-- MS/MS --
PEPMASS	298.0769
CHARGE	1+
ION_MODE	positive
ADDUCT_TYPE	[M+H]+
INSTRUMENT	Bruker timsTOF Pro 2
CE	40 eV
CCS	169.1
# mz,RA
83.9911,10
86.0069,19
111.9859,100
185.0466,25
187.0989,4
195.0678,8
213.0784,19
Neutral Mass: 297.0684
Formula: C14H11N5OS
Smiles: c1nc(C(=O)Nc2nc3cc(C#N)ccc3n2CC)cs1
